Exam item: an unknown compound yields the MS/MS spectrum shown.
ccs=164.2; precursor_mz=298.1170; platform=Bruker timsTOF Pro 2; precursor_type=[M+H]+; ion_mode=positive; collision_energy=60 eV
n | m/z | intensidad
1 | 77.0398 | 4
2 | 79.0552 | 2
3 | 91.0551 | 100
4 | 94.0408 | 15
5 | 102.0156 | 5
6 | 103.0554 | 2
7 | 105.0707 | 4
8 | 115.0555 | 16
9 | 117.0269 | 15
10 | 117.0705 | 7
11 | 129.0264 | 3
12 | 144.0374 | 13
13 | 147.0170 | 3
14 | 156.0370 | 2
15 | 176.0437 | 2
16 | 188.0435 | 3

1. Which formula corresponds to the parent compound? C14H14F3N3O
2. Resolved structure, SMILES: OCC(Cc1ccccc1)Nc1nccc(C(F)(F)F)n1
